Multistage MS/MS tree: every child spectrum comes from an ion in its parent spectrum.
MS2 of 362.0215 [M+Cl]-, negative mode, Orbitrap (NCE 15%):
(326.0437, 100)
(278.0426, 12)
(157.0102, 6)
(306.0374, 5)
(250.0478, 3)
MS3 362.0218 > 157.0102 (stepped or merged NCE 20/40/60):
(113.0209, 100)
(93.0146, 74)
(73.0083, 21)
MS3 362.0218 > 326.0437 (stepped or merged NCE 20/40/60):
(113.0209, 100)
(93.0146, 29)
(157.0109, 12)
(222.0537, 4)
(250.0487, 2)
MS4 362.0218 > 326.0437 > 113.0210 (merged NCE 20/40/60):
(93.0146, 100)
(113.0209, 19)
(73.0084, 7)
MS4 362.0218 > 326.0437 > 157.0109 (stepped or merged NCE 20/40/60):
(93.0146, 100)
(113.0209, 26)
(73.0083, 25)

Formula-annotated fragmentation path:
C15H9ClF4NO3- -(C8H6ClF2NO)-> C7H3F2O2-
C15H9ClF4NO3- -(ClH)-> C15H8F4NO3- -(C9H5F2NO3)-> C6H3F2-
C15H9ClF4NO3- -(ClH)-> C15H8F4NO3- -(C8H5F2NO)-> C7H3F2O2-
FORMULA: C15H9F4NO3
SMILES: O=C(OCC(=O)Nc1cc(F)cc(F)c1)c1ccc(F)cc1F
